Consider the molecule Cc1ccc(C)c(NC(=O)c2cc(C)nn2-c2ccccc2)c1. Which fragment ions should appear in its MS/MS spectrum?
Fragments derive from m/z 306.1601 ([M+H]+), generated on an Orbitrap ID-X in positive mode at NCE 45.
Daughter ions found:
91.0542 ... 6 = C7H7+
105.0698 ... 14 = C8H9+
116.0495 ... 2 = C8H6N+
117.0574 ... 3 = C8H7N+
118.0651 ... 14 = C8H8N+
120.0807 ... 9 = C8H10N+
123.0806 ... 4
130.0651 ... 5 = C9H8N+
132.0808 ... 5 = C9H10N+
133.0760 ... 3
143.0600 ... 2 = C9H7N2+
148.0756 ... 8 = C9H10NO+
157.0763 ... 3 = C10H9N2+
159.0917 ... 98 = C10H11N2+
171.0554 ... 7 = C10H7N2O+
185.0711 ... 100 = C11H9N2O+
212.1184 ... 2 = C13H14N3+
288.1509 ... 2 = C19H18N3+
306.1610 ... 8 = C19H20N3O+
